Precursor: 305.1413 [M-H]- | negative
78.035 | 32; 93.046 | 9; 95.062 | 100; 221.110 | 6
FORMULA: C18H18N4O
FRAGMENTS: 95.062 C5H7N2-, 93.046 C5H5N2-, 78.035 C5H4N-
SMILES: Cc1c(C(=O)Nc2ccc(Cc3ccncc3)cc2)n[nH]c1C
NAME: 4,5-dimethyl-N-{4-[(pyridin-4-yl)methyl]phenyl}-1H-pyrazole-3-carboxamide
INSTRUMENT: Bruker timsTOF Pro 2
COLLISION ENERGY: 60 eV
CCS: 184.7
